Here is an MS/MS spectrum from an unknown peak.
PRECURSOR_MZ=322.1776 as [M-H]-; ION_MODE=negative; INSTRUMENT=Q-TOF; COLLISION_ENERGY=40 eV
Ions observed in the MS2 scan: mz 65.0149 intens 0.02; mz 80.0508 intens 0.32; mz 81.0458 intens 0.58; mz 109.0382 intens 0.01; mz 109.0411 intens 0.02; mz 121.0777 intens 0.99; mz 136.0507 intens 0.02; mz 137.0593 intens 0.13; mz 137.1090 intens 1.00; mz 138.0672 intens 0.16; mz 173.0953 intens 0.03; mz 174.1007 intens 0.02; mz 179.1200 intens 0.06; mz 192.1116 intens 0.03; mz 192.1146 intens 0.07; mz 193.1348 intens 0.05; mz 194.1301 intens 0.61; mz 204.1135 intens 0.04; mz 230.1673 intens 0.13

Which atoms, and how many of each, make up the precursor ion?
C16H24N3O4-
Assign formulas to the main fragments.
194.1301 C10H16N3O-; 137.1090 C8H13N2-; 121.0777 C7H9N2-; 81.0458 C4H5N2-; 80.0508 C5H6N-
Proposed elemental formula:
C16H25N3O4
Structural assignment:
Cc1cc(C(=O)N(CC(=O)O)C2CCOCC2)nn1C(C)(C)C
